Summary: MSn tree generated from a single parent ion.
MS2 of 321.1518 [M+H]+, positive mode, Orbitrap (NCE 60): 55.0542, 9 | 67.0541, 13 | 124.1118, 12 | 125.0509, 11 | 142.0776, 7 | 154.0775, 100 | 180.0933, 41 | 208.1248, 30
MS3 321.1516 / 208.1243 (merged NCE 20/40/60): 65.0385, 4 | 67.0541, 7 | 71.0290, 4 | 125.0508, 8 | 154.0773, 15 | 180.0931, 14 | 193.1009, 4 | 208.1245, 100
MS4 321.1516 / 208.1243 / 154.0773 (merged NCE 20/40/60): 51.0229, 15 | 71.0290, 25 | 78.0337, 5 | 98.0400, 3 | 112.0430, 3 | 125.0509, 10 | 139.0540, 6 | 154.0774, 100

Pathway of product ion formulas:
C16H19F2N4O+, minus C5H4FNO gives C11H15FN3+, minus C4H6 gives C7H9FN3+
1. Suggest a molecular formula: C16H18F2N4O
2. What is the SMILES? C1CC(COc2ccc(F)cn2)CN1c1ncnc(CC)c1F
